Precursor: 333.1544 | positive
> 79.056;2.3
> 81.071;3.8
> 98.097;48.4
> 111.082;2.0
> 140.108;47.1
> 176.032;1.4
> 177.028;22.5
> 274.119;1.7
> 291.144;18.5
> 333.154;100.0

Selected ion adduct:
[M+H]+
Candidate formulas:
C14H19F3N4O2 (+3.4 ppm), C16H25FO4S (+4.1 ppm), C14H27F3OS2 (+4.8 ppm), C11H26ClFN4O2S (+6.7 ppm), C17H26F2S2 (+8.2 ppm); 48 CHNOPSFCl formulas within 10 ppm
What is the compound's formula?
C14H19F3N4O2
Which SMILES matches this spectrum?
C(F)(F)(F)c1cc(C(=O)NC2CCCN(C(C)=O)CC2)nn1C
Identified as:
N-(1-acetylazepan-4-yl)-1-methyl-5-(trifluoromethyl)-1H-pyrazole-3-carboxamide
Which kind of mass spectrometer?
Bruker timsTOF Pro 2
Collision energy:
20/40/60 eV combined
Collision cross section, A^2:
171.0
